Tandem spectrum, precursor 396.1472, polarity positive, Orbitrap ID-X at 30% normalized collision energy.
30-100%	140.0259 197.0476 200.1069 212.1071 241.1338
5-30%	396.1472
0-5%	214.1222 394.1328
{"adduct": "[M+H]+", "candidate_formulas": "C22H22ClN3O2 (-0.3 ppm), C14H26ClN5O4S (+1.3 ppm), C18H20F3N5S (+2.0 ppm), C14H25F4NO5S (+2.4 ppm); 62 CHNOPSFCl formulas within 5 ppm", "formula": "C22H22ClN3O2", "smiles": "Cc1ccc2c(c1)c(=O)c1c(n2C)CCN(CC(=O)Nc2ccccc2Cl)C1", "name": "N-(2-CHLOROPHENYL)-2-{5,8-DIMETHYL-10-OXO-1H,2H,3H,4H,5H,10H-BENZO[B]1,6-NAPHTHYRIDIN-2-YL}ACETAMIDE"}
